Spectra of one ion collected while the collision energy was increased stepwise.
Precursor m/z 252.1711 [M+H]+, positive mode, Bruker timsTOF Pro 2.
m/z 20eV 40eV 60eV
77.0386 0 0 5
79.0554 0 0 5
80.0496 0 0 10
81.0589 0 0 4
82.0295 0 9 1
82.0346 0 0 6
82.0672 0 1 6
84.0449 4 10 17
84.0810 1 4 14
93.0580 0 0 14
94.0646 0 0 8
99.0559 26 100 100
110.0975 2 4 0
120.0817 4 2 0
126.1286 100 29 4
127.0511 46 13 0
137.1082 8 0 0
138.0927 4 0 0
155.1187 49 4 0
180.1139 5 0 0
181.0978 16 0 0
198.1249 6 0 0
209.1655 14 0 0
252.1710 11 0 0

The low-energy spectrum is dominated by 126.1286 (C8H16N+), the high-energy spectrum by 99.0559 (C4H7N2O+).
{"fragments": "209.1655 C12H21N2O+; 181.0978 C9H13N2O2+; 155.1187 C8H15N2O+; 127.0511 C5H7N2O2+; 126.1286 C8H16N+; 99.0559 C4H7N2O+; 93.0580 C6H7N+; 84.0810 C5H10N+", "formula": "C13H21N3O2", "smiles": "NC(=O)NC1(C(=O)N(C2CCC2)C2CCC2)CC1"}
